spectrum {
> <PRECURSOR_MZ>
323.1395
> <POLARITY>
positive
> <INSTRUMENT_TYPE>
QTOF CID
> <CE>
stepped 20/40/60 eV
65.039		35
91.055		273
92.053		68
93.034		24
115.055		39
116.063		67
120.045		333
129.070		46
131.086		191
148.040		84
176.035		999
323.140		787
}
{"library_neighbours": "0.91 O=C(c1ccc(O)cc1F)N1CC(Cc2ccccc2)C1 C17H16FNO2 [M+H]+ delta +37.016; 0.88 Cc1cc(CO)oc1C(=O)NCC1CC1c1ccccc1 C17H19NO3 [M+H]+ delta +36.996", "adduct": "[M+H]+", "neutral_mass": "322.1317", "candidate_formulas": "C11H20ClFN6O2 (+0.6 ppm), C19H18N2O3 (+1.5 ppm), C17H15FN6 (-6.2 ppm); 48 CHNOPSFCl formulas within 10 ppm", "formula": "C19H18N2O3", "name": "3-methyl-7-(3-methyl-1,2,3,4-tetrahydroisoquinoline-2-carbonyl)-2,3-dihydro-1,3-benzoxazol-2-one", "smiles": "CC1Cc2ccccc2CN1C(=O)c1cccc2c1oc(=O)n2C"}
